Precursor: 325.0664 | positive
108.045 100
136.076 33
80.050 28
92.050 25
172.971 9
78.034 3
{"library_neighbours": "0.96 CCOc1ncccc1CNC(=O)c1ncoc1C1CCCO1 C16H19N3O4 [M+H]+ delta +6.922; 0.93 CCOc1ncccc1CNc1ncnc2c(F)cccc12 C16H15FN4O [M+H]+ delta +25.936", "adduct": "[M+H]+", "formula": "C13H17BrN4O", "fragments": "136.076 C8H10NO+, 108.045 C6H6NO+, 80.050 C5H6N+", "smiles": "CCOc1ncccc1CNCc1nn(C)cc1Br", "name": "[(4-bromo-1-methyl-1H-pyrazol-3-yl)methyl][(2-ethoxypyridin-3-yl)methyl]amine", "instrument": "Bruker timsTOF Pro 2", "collision_energy": "40 eV", "ccs": "166.2"}
